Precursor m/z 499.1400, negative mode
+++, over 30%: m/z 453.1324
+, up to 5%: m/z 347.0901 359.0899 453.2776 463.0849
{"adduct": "[M+HCOO]-", "candidate_formulas": "C15H29F3N2O6S2 (-0.3 ppm), C28H22O6 (+0.3 ppm), C29H26OS2 (-1.6 ppm), C19H27ClF3N2O3P (+4.0 ppm); 151 CHNOPSFCl formulas within 5 ppm", "formula": "C28H22O6", "class": "2-arylbenzofuran flavonoids", "np_class": "Shikimates and Phenylpropanoids > Stilbenoids", "smiles": "c1cc(C=Cc2cc(O)cc3c2C(c2cc(O)cc(O)c2)C(c2ccc(O)cc2)O3)ccc1O", "name": "Epsilon-viniferin", "reported_from": "Vitis vinifera, Gnetum parvifolium, Vitis heyneana and 40 more", "instrument": "Orbitrap ID-X", "collision_energy": "NCE 20"}
